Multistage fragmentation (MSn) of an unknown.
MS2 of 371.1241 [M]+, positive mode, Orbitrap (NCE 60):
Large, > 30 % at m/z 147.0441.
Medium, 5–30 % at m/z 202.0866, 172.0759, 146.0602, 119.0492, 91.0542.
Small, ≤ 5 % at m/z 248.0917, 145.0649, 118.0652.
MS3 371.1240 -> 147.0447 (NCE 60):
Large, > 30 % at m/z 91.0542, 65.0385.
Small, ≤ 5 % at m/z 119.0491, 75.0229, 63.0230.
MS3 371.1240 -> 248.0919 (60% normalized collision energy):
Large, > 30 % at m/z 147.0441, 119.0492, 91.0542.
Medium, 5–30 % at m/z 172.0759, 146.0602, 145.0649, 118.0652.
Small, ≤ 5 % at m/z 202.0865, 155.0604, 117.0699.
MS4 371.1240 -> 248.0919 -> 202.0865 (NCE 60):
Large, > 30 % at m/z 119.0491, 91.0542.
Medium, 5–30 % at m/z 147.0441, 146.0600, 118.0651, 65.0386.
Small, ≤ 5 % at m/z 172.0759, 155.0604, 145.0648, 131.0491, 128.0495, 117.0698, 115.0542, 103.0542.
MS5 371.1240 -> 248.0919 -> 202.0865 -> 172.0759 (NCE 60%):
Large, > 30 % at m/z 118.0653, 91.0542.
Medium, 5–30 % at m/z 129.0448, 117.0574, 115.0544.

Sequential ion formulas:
C19H19N2O6+ -(C10H12N2O4)-> C9H7O2+
C19H19N2O6+ -(C6H5NO2)-> C13H14NO4+ -(CH2O2)-> C12H12NO2+ -(CH2O)-> C11H10NO+
Q: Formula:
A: C19H19N2O6+
Q: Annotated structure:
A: O=C(C=Cc1ccc(O)cc1)NC(CC[n+]1cccc(C(=O)O)c1)C(=O)O
